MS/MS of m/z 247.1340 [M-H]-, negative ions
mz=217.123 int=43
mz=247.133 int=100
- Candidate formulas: C15H20O3 (+0.1 ppm), C13H22F2S (+1.0 ppm), C10H21ClN4O (+3.6 ppm), C12H21FO4 (-4.5 ppm); 6 CHNOPSFCl formulas within 5 ppm
- Molecular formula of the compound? C15H20O3
- Superclass/class: Coumarans
- Structure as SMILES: CC=CCCc1cc(O)c2c(c1)OC(C)C2CO
- Can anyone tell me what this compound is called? (2S,3S)-3-(hydroxymethyl)-2-methyl-6-[(E)-pent-3-enyl]-2,3-dihydro-1-benzofuran-4-ol
- Which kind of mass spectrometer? Orbitrap ID-X
- CE: NCE 20%
